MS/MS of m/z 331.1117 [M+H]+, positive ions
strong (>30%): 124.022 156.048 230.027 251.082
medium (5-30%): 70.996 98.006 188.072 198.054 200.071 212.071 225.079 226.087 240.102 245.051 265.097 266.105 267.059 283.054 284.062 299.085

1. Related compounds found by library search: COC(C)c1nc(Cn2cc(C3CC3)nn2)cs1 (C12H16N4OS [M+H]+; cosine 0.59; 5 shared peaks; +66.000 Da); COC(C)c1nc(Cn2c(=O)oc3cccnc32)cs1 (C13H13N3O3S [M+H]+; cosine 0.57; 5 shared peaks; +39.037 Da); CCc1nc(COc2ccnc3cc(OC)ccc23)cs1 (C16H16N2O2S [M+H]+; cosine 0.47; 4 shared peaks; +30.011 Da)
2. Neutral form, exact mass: 330.1038
3. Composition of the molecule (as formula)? C17H18N2O3S
4. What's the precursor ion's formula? C17H19N2O3S+
5. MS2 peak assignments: 299.085 C16H15N2O2S+, 267.059 C15H11N2OS+, 156.048 C7H10NOS+, 124.022 C6H6NS+, 98.006 C4H4NS+
6. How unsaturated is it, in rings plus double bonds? 10
7. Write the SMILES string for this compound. COc1ccc2c(OCc3csc(C(C)OC)n3)ccnc2c1
8. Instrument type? Bruker timsTOF Pro 2
9. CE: 40 eV
10. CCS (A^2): 176.2
